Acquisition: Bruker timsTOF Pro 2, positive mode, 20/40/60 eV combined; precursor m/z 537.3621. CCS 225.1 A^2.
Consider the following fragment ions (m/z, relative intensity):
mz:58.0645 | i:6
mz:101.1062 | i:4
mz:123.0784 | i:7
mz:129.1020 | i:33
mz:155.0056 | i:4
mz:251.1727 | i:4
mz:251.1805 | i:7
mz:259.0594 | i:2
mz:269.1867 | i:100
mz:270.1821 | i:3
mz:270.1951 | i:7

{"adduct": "[2M+H]+", "neutral_mass": "268.1787", "formula": "C14H24N2O3", "smiles": "CN1CCCN(C(=O)C(O)C2CCCCC2)CC1=O"}
